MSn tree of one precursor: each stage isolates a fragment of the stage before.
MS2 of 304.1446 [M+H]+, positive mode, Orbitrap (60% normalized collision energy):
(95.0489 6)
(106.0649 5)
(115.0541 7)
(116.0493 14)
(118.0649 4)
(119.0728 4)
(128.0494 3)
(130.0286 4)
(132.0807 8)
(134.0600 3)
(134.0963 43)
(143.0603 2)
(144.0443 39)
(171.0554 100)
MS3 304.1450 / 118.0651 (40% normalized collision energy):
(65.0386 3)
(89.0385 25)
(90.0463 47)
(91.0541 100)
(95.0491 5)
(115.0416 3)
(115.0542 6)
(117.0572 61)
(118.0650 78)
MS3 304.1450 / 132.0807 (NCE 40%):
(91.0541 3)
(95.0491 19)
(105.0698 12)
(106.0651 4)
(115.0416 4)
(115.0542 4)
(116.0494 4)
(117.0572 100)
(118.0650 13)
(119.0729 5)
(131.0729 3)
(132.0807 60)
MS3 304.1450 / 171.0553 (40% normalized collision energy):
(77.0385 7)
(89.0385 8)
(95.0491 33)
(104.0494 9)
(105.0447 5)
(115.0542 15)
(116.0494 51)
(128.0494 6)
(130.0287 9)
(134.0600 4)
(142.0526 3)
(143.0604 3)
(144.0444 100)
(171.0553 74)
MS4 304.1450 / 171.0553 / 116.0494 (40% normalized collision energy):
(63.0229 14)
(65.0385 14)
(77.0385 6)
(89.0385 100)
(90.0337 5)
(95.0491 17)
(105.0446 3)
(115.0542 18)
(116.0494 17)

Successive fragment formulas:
C19H18N3O+, minus C11H10N2O gives C8H8N+
C19H18N3O+, minus C10H8N2O gives C9H10N+
C19H18N3O+, minus C9H11N gives C10H7N2O+, minus C2HNO gives C8H6N+
1. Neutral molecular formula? C19H17N3O
2. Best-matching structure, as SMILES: CC1CN(C(=O)c2cn[nH]c2-c2ccccc2)c2ccccc21
